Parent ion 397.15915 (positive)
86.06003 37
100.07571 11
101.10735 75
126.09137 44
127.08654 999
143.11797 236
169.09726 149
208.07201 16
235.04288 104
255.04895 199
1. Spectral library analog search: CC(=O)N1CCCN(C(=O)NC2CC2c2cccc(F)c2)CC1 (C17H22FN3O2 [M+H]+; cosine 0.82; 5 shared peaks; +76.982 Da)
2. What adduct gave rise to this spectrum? [M+H]+
3. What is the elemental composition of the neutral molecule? C17H19F3N6O2
4. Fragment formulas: 255.04895 C10H6F3N4O+; 143.11797 C7H15N2O+; 127.08654 C6H11N2O+
5. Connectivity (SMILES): CC(=O)N1CCN(C(=O)Nc2ccn(-c3ncccc3C(F)(F)F)n2)C(C)C1
6. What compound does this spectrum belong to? 4-acetyl-2-methyl-N-{1-[3-(trifluoromethyl)pyridin-2-yl]-1H-pyrazol-3-yl}piperazine-1-carboxamide
7. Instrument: Orbitrap ID-X
8. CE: NCE 30%
